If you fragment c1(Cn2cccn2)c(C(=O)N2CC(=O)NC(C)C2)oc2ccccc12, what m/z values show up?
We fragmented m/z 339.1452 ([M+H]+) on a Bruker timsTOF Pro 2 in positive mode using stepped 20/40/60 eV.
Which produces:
77.039  6 = C6H5+, 83.061  4 = C4H7N2+, 103.055  19 = C8H7+, 111.056  3 = C5H7N2O+, 131.050  10 = C9H7O+, 159.045  100 = C10H7O2+, 197.071  3 = C12H9N2O+, 214.086  8 = C13H12NO2+, 225.066  12 = C13H9N2O2+, 243.113  4 = C14H15N2O2+, 271.108  60 = C15H15N2O3+, 339.145  19 = C18H19N4O3+
CCS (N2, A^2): 181.4
